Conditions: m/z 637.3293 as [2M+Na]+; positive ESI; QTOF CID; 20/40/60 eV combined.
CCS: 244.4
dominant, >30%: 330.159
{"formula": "C16H22FN3O2", "fragments": "330.159 C16H22FN3NaO2+"}
